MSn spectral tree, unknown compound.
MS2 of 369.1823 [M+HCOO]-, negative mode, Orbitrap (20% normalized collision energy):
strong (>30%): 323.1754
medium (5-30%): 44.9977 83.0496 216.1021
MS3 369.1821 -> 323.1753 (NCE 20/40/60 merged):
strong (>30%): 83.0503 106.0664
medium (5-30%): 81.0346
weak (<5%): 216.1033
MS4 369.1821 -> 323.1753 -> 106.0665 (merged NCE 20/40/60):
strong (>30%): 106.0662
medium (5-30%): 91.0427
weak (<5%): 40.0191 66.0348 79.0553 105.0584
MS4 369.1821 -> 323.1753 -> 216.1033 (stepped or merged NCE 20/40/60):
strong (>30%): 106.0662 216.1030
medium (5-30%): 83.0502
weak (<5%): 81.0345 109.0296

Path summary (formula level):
C21H25N2O4- -(CH2O2)-> C20H23N2O2- -(C13H15NO2)-> C7H8N-
C21H25N2O4- -(CH2O2)-> C20H23N2O2- -(C7H9N)-> C13H14NO2-
Formula: C20H24N2O2
Smiles: Cc1cccc(NC(=O)CCCCC(=O)Nc2cccc(C)c2)c1
